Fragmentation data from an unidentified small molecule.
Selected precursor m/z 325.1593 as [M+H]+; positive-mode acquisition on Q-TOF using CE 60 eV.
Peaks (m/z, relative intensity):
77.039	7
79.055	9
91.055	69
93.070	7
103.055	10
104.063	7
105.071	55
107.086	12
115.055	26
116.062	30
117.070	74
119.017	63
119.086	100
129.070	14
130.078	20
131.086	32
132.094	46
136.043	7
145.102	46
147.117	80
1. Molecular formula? C16H24N2O3S
2. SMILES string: C(NC(=O)NCCc1c(C)cc(C)cc1C)C1CS(=O)(=O)C1
